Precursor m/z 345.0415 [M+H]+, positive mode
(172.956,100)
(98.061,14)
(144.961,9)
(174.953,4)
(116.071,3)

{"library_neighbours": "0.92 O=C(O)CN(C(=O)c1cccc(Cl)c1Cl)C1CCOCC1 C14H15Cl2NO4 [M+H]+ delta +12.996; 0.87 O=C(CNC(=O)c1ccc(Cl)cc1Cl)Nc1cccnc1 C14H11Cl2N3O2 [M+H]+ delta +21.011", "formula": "C14H14Cl2N2O4", "fragments": "172.956 C7H3Cl2O+, 144.961 C6H3Cl2+, 98.061 C5H8NO+", "smiles": "O=C(CNC(=O)c1ccc(Cl)c(Cl)c1)NC1CC(C(=O)O)C1", "instrument": "Bruker timsTOF Pro 2", "collision_energy": "40 eV", "ccs": "183.7"}
